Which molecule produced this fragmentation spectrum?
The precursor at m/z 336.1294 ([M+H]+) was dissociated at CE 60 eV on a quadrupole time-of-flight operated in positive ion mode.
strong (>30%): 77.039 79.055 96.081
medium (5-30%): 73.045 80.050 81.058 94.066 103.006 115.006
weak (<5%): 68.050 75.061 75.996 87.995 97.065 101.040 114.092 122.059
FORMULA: C14H20ClF2N3O2
SMILES: CCC(F)(F)CC(=O)NC1CC(Cn2cc(Cl)cn2)CC1O
NAME: rac-N-[(1R,2R)-4-[(4-chloro-1H-pyrazol-1-yl)methyl]-2-hydroxycyclopentyl]-3,3-difluoropentanamide
